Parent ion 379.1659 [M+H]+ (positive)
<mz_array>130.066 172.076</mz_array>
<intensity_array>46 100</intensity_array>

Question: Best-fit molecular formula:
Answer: C22H22N2O4
Question: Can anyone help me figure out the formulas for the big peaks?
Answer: 172.076 C11H10NO+; 130.066 C9H8N+
Question: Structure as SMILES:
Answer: CC(=O)N1C=Cc2ccccc2C1CC(=O)NC(Cc1ccccc1)C(=O)O
Question: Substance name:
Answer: 2-[2-(2-acetyl-1,2-dihydroisoquinolin-1-yl)acetamido]-3-phenylpropanoic acid
Question: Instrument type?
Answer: Bruker timsTOF Pro 2
Question: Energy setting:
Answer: 20 eV
Question: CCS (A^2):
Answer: 187.8
